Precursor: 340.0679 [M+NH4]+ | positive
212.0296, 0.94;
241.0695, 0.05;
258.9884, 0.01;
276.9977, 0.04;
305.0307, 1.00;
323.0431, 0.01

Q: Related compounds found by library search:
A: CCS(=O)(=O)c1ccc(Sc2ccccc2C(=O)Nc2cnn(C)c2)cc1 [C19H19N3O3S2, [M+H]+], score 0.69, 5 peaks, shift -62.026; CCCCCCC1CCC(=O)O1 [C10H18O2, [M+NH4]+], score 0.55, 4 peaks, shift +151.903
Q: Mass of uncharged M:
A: 322.0334
Q: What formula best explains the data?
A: C15H14O4S2
Q: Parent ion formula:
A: C15H18NO4S2+
Q: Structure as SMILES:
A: CCS(=O)(=O)c1ccc(Sc2ccccc2C(=O)O)cc1
Q: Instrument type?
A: Bruker timsTOF Pro 2
Q: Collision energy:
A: 20 eV
Q: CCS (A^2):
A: 246.4
